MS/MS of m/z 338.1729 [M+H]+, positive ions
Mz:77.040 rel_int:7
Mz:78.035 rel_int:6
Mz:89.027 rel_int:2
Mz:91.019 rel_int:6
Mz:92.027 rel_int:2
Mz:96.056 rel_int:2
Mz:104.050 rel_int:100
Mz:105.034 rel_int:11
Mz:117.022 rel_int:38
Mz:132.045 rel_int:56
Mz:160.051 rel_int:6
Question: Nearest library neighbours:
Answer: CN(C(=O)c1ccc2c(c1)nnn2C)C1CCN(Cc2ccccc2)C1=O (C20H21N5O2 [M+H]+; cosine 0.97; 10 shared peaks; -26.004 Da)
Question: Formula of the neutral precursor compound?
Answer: C17H19N7O
Question: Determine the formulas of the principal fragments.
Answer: 160.051 C8H6N3O+, 105.034 C7H5O+, 91.019 C6H3O+, 78.035 C5H4N+, 77.040 C6H5+
Question: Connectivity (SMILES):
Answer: n1cccc(NC2CCN(C(=O)c3ccc4c(c3)nnn4C)CC2)n1
Question: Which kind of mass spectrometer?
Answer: Bruker timsTOF Pro 2
Question: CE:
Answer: 60 eV
Question: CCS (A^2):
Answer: 201.8
